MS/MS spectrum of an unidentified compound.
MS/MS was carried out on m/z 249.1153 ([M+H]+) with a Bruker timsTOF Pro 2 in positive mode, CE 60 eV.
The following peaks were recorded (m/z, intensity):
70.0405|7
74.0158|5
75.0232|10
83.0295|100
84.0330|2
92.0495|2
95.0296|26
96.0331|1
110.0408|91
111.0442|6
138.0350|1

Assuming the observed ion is [M+H]+, M is 249.1153 - 1.0073 = 248.1080 Da.
How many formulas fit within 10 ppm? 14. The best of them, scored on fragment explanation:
C9H14F2N4O2 -1.8 ppm, 95%
C12H13FN4O +2.8 ppm, 100%
C10H18FN2O2P -3.9 ppm, 95%
C11H18ClFN2O -4.6 ppm, 46%
C11H17FO5 +8.1 ppm, 47%
The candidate C12H13FN4O wins on explained fragment intensity; error +2.8 ppm, RDBE 8.
Sub-formulas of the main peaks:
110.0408 C6H5FN+, loss of C6H9N3O
95.0296 C6H4F+, loss of C6H10N4O
75.0232 C6H3+, loss of C6H11FN4O
70.0405 C2H4N3+, loss of C10H10FNO
Substructures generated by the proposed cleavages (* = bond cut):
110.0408 *Nc1ccc(F)cc1
95.0296 *c1ccc(F)cc1
75.0232 *c1ccc(*)cc1
70.0405 *n1cncn1
It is N-(4-fluorophenyl)-3-(1H-1,2,4-triazol-1-yl)butanamide, C12H13FN4O; SMILES string C(C(=O)Nc1ccc(F)cc1)C(C)n1cncn1.
